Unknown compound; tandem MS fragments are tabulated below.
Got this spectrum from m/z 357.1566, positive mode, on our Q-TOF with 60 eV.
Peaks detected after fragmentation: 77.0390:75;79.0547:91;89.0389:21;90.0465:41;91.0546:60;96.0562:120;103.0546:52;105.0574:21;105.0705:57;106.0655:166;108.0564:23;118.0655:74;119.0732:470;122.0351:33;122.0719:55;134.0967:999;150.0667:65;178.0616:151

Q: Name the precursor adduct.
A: [M+H]+
Q: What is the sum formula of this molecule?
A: C18H20N4O4
Q: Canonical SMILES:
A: CCc1ccc(N2CC(C(=O)Nc3ccn(CC(=O)O)n3)CC2=O)cc1
